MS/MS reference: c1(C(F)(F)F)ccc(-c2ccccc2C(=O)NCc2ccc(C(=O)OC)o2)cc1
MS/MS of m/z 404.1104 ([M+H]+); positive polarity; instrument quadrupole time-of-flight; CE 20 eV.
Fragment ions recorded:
- Short: 278.080
- Medium: 384.106, 404.111, 390.095, 364.099
- Tall: 249.053, 372.085, 139.039
Collision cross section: 186.5
